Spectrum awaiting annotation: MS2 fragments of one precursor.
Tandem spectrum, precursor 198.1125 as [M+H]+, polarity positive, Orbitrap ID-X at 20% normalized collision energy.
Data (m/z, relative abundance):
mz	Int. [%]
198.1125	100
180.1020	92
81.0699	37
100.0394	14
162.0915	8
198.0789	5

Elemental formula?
C10H15NO3
What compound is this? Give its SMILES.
CC(C)(C)c1cnc(CCC(=O)O)o1
